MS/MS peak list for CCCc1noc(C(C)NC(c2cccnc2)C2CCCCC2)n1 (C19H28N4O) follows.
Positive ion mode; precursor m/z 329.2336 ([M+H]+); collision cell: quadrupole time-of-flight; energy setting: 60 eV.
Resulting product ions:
80.0494 (29), 92.0495 (95), 93.0572 (100), 94.0647 (48), 106.0652 (85), 117.0575 (25), 118.0655 (37), 130.0654 (37), 132.0813 (34), 146.0966 (27), 174.1283 (77)
CCS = 186.7
